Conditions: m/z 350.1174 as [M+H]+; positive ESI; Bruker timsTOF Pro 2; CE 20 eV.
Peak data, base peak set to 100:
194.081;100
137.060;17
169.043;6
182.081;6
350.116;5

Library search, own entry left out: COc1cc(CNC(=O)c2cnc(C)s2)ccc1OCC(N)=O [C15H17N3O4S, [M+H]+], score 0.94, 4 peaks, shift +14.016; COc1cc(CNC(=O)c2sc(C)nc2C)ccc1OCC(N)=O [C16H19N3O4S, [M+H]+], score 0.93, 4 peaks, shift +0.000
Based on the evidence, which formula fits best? C16H19N3O4S
MS2 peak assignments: 194.081 C10H12NO3+, 182.081 C9H12NO3+, 169.043 C7H9N2OS+, 137.060 C8H9O2+
Structure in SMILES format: CCc1ncc(C(=O)NCc2ccc(OCC(N)=O)c(OC)c2)s1
